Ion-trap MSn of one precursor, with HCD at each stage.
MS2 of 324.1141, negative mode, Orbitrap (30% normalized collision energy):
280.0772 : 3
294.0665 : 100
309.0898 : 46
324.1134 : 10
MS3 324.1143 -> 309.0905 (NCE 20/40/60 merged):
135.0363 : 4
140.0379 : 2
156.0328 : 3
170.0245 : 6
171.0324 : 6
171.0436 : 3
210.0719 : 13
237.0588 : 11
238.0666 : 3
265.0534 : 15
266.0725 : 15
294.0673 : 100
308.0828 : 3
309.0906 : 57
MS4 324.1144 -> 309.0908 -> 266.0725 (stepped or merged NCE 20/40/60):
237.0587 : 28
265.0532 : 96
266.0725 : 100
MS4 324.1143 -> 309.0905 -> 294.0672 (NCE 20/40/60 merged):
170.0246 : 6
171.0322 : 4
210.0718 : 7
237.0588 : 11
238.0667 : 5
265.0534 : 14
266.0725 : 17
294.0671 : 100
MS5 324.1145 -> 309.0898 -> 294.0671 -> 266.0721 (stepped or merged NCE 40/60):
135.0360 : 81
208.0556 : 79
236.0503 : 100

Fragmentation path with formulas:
C18H15FN3O2- -(CH3)-> C17H12FN3O2- -(C2H3O)-> C15H9FN3O-
C18H15FN3O2- -(CH3)-> C17H12FN3O2- -(CH3)-> C16H9FN3O2- -(CO)-> C15H9FN3O-
1. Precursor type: [M-H]-
2. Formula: C18H16FN3O2
3. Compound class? Anisoles
4. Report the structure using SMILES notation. COc1cc2c(cc1OC)-c1[nH]nc(Nc3cccc(F)c3)c1C2
